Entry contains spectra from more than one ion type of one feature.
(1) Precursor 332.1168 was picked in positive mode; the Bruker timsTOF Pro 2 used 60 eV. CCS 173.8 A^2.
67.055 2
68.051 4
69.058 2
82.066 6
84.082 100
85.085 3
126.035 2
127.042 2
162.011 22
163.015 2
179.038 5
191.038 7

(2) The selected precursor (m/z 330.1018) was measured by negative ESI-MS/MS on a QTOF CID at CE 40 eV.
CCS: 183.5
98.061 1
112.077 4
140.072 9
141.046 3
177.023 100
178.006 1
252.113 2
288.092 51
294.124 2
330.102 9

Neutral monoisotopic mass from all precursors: 331.1095 from 332.1168 as [M+H]+; 331.1091 from 330.1018 as [M-H]-.
Question: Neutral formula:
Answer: C17H18ClN3O2
Question: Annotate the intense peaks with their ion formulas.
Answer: from the [M-H]- precursor, 288.092 C15H15ClN3O-; 177.023 C9H6ClN2-; 140.072 C7H10NO2-; 112.077 C6H10NO-
Question: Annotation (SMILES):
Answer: CC(=O)N1CCC(C)(C(=O)Nc2cc(Cl)c3ccccc3n2)C1
Question: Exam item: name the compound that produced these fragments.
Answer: 1-acetyl-N-(4-chloroquinolin-2-yl)-3-methylpyrrolidine-3-carboxamide
